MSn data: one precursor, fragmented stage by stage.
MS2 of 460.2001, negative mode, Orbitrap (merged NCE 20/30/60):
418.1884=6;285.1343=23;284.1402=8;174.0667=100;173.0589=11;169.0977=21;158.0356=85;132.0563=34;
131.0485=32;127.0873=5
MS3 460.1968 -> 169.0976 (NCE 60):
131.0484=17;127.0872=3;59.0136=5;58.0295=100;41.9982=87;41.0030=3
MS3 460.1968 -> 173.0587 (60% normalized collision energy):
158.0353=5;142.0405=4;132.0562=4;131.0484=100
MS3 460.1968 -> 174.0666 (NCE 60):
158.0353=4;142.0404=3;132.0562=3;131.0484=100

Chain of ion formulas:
C25H26N5O4- -(C16H19N2O3)-> C9H7N3O-
C25H26N5O4- -(C16H18N2O3)-> C9H8N3O-
adduct: [M-H]-
formula: C25H27N5O4
class: Oxadiazoles
smiles: CC(=O)Nc1ccc(CC(=O)N2CCCC(c3nc(-c4ccc(NC(C)=O)cc4)no3)C2)cc1
name: N-[4-(5-{1-[2-(4-ACETAMIDOPHENYL)ACETYL]PIPERIDIN-3-YL}-1,2,4-OXADIAZOL-3-YL)PHENYL]ACETAMIDE
